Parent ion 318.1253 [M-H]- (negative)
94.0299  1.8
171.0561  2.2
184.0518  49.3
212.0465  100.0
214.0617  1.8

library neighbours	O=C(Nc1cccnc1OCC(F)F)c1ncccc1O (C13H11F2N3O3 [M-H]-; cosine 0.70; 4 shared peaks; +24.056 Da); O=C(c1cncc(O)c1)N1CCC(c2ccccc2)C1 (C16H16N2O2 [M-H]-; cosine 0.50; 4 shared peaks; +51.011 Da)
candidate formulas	C19H17N3O2 (+1.6 ppm), C14H18ClN7 (+4.2 ppm), C9H23F2N5OS2 (+4.3 ppm); 44 CHNOPSFCl formulas within 10 ppm
formula	C19H17N3O2
fragments	212.0465 C11H6N3O2-; 184.0518 C10H6N3O-
smiles	CC(Oc1ccc(C(=O)Nc2ccncc2)cn1)c1ccccc1
instrument	Bruker timsTOF Pro 2
collision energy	40 eV
ccs	187.2
